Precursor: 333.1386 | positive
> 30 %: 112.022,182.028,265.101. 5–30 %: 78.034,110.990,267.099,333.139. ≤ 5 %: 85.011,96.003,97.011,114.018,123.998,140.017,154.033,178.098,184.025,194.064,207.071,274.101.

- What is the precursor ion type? [M+H]+
- What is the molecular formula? C16H20N4O2S
- MS2 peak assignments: 265.101 C13H17N2O2S+, 182.028 C8H8NO2S+, 178.098 C9H12N3O+, 140.017 C6H6NOS+, 112.022 C5H6NS+, 110.990 C5H3OS+, 78.034 C5H4N+
- Identify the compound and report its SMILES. CC(=O)NCc1ccc(C(=O)N2CCCC2Cn2cccn2)s1
- Instrument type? Bruker timsTOF Pro 2
- Energy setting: stepped 20/40/60 eV
- Collision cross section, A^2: 181.7
